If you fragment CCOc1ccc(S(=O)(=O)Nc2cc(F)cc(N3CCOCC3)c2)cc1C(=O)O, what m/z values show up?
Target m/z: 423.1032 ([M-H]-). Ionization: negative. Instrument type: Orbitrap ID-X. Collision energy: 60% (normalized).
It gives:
strong (>30%): 93.034 [C6H5O-] 108.021 [C6H4O2-] 121.029 [C7H5O2-] 141.001 [C6H5O2S-] 194.085 195.093
medium (5-30%): 63.962 [O2S-] 92.026 [C6H4O-] 126.035 139.993 [C6H4O2S-] 151.067 [C8H8FN2-] 155.988 [C6H4O3S-] 164.075 165.083 [C9H10FN2-] 168.997 [C7H5O3S-] 174.079 [C10H10N2O-] 185.028 [C8H9O3S-] 277.045 [C13H10FN2O2S-] 289.045 [C14H10FN2O2S-] 305.075
